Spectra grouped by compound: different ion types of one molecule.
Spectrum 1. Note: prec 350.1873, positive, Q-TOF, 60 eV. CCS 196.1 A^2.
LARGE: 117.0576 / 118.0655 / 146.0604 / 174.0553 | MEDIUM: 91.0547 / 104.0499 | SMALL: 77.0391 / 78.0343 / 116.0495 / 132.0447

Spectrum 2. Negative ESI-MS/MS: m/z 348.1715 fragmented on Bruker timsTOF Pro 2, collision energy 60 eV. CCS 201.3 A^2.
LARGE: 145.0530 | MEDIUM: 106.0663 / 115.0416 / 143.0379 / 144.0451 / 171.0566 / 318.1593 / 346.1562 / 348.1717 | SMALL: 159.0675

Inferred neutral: 349.1800 from 350.1873 as [M+H]+, 349.1788 from 348.1715 as [M-H]-
1. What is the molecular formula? C21H23N3O2
2. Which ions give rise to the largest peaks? from the [M-H]- precursor, 318.1593 C20H20N3O-, 145.0530 C9H7NO-, 144.0451 C9H6NO-, 143.0379 C9H5NO-, 115.0416 C8H5N-
3. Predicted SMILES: Cc1cccc(N2CCN(C(=O)c3ccc4c(c3)CCC(=O)N4)CC2)c1
